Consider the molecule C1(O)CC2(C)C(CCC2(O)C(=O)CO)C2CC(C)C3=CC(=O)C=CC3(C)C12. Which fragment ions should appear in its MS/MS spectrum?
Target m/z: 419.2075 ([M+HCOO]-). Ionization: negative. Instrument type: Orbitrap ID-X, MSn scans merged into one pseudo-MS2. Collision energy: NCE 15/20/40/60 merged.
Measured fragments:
44.9978:12.9
125.0603:8.1
135.0812:3.4
159.0447:4.4
186.0680:3.6
201.0913:2.5
294.1250:20.2
309.1484:15.1
341.1741:4.7
343.1897:100.0
373.2007:6.4
419.2060:24.3
